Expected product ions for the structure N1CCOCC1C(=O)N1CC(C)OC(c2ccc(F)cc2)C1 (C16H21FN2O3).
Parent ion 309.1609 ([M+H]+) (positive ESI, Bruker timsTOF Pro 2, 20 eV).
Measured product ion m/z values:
86.0605 | 100 / 178.1037 | 5 / 196.1141 | 89 / 224.1088 | 7 / 309.1619 | 72
